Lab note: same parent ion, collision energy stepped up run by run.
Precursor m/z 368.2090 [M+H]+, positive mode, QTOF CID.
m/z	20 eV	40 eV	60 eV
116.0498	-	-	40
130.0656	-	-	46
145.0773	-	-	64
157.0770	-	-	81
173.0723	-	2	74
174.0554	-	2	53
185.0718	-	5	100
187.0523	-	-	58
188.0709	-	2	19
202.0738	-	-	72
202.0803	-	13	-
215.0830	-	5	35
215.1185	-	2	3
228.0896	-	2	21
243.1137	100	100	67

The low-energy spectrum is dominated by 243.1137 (C14H15N2O2+), the high-energy spectrum by 185.0718 (C11H9N2O+).
FRAGMENTS	243.1137 C14H15N2O2+; 215.0830 C12H11N2O2+; 185.0718 C11H9N2O+; 173.0723 C10H9N2O+; 157.0770 C10H9N2+; 145.0773 C9H9N2+
FORMULA	C20H25N5O2
SMILES	Cc1cnn(CCNCc2cn(C)nc2-c2ccc3c(c2)OCCCO3)c1
